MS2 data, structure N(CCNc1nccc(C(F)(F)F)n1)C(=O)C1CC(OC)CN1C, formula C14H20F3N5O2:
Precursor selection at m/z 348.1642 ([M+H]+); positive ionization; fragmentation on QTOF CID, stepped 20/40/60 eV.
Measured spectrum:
82.0659 664 C5H8N+
114.0921 999 C6H12NO+
348.1645 735 C14H21F3N5O2+
Ion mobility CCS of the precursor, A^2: 173.3
